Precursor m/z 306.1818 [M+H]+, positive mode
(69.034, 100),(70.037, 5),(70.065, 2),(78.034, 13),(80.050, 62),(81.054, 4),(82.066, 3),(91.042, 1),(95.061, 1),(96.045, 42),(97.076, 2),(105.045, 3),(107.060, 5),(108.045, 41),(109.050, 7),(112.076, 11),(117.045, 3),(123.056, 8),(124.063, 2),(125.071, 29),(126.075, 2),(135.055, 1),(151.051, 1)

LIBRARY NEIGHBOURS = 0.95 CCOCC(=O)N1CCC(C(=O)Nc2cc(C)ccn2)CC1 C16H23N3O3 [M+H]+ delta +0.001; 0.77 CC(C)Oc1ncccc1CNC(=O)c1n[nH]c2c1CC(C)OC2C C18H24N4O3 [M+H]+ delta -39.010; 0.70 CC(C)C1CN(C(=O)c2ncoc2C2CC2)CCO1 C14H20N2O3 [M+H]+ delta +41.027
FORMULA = C16H23N3O3
PRECURSOR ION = C16H24N3O3+
SMILES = CCCOc1cc(CNC(=O)C2CC(C)CC(=O)N2)ccn1
NAME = (2S,4S)-4-methyl-6-oxo-N-[(2-propoxypyridin-4-yl)methyl]piperidine-2-carboxamide
INSTRUMENT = Bruker timsTOF Pro 2
COLLISION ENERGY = 60 eV
CCS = 177.2
